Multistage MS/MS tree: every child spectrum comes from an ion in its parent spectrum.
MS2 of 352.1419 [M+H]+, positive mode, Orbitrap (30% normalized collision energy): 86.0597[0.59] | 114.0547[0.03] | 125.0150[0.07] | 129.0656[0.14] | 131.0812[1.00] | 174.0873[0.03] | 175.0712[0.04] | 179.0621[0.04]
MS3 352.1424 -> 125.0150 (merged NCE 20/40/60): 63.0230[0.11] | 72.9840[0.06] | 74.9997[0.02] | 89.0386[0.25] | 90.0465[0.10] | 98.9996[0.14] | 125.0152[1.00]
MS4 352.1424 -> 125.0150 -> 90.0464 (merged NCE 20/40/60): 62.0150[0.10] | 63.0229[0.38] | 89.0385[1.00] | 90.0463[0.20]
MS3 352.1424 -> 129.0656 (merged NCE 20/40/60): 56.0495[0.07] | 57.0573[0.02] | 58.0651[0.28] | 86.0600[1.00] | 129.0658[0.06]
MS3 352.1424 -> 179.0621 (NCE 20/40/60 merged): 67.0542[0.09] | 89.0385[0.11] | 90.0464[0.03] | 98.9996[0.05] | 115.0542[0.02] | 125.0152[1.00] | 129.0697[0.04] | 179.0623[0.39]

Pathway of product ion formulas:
C17H23ClN3O3+ -(C10H17N3O3)-> C7H6Cl+ -(Cl)-> C7H6+
C17H23ClN3O3+ -(C12H14ClNO)-> C5H9N2O2+
C17H23ClN3O3+ -(C6H11N3O3)-> C11H12Cl+
State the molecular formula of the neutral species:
C17H22ClN3O3
Elucidated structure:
NC(=O)C1CN(C(=O)NCC2(c3ccc(Cl)cc3)CCC2)CCO1
